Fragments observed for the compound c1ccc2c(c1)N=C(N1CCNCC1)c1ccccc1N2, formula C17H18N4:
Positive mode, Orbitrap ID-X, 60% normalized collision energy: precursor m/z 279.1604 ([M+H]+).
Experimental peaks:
(70.0649,12), (90.0337,2), (166.0653,15), (184.0759,6), (192.0685,27)
(193.0762,100), (219.0921,4), (236.1189,17), (262.1345,2)
